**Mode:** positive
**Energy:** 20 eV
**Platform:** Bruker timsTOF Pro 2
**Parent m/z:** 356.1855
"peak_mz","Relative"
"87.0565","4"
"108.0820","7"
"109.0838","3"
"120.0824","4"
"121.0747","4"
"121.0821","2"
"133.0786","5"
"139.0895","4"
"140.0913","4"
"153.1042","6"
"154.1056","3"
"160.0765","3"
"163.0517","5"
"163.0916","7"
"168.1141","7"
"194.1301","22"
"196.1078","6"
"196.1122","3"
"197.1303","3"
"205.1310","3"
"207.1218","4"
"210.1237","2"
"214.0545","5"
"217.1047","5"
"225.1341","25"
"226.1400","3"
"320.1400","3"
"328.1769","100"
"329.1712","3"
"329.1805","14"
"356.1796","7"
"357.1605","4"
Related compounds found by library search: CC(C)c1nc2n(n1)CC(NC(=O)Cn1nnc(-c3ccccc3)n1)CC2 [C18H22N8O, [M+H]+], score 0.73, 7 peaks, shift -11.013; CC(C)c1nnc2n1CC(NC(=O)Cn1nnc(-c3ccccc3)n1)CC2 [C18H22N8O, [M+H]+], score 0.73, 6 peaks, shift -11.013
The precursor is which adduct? [M+H]+
Formula: C17H21N7O2
Note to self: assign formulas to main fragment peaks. 194.1301 C10H16N3O+; 168.1141 C8H14N3O+; 153.1042 C8H13N2O+; 133.0786 C8H9N2+; 108.0820 C7H10N+
Structure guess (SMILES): O=C(Cn1nnc(-c2ccccc2)n1)N1CCC(N2CCNC2=O)CC1
